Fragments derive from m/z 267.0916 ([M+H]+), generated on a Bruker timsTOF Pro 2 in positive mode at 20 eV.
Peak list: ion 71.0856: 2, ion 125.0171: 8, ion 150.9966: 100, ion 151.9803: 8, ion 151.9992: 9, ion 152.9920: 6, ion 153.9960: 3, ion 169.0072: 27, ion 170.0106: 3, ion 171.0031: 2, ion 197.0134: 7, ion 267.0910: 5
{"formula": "C11H14N4O2S", "rdbe": "7", "groups": "ester; thiophene", "name": "2,2-dimethylpropyl 3-(1H-1,2,3,4-tetrazol-1-yl)thiophene-2-carboxylate", "smiles": "CC(C)(C)COC(=O)c1sccc1-n1cnnn1"}
